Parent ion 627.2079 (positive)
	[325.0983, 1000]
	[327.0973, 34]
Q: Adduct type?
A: [2M+Na]+
Q: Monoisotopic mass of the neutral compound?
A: 302.1089
Q: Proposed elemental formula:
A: C16H18N2O2S
Q: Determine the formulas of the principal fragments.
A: 325.0983 C16H18N2NaO2S+
Q: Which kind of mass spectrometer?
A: Bruker timsTOF Pro 2
Q: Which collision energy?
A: 40 eV
Q: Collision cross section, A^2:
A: 244.7
